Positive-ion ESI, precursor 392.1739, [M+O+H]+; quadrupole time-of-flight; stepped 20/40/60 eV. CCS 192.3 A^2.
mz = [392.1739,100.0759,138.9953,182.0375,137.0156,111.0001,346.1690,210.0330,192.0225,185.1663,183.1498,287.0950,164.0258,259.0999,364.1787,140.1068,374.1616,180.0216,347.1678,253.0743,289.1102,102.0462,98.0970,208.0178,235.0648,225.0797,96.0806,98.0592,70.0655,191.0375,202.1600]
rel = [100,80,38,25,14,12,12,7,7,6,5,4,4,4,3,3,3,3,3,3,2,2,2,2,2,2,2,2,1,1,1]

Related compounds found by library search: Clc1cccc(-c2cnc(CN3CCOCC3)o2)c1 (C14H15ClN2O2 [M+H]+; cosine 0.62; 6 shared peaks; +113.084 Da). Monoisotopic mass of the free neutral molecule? 375.1714. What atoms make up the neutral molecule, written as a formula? C20H26ClN3O2. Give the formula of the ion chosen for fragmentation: C20H27ClN3O3+. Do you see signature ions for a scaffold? 100.0759 = methylene-morpholinium. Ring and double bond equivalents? 9. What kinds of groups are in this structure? tertiary amine, benzene ring, piperidine, morpholine, aryl chloride. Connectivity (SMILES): Clc1cccc(-c2nc(CN3CCCC(CN4CCOCC4)C3)co2)c1. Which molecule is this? 4-[(1-{[2-(3-chlorophenyl)-1,3-oxazol-4-yl]methyl}piperidin-3-yl)methyl]morpholine.
